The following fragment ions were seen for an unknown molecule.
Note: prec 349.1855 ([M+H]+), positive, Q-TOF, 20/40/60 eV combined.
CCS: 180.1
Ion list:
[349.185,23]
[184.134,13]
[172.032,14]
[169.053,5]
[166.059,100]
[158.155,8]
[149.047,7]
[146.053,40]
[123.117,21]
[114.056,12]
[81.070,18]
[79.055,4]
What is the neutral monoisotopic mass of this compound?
348.1773
Formula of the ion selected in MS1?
C15H24F3N4O2+
Propose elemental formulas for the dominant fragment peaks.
184.134 C10H18NO2+; 166.059 C5H7F3N3+; 158.155 C9H20NO+; 123.117 C9H15+; 114.056 C5H8NO2+; 81.070 C6H9+; 79.055 C6H7+
Identify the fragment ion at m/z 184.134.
C10H18NO2+
Precursor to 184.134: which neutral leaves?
C5H6F3N3
What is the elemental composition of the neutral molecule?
C15H23F3N4O2
Calc. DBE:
5
Anyone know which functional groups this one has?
urea, pyrazole, trifluoromethyl
Write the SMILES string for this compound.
c1(C(F)(F)F)nn(C)cc1NC(=O)NCCC1CCC(C)(C)CO1
